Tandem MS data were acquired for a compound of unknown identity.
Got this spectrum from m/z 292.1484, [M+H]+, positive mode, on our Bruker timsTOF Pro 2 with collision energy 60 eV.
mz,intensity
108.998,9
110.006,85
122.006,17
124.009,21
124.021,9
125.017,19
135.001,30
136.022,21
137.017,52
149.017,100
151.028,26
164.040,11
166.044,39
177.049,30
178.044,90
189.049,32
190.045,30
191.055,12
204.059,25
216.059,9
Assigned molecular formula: C15H21N3OS. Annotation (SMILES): Cc1nc(NCC2(O)CCCC2(C)C)c2ccsc2n1. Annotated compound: 2,2-dimethyl-1-[({2-methylthieno[2,3-d]pyrimidin-4-yl}amino)methyl]cyclopentan-1-ol.
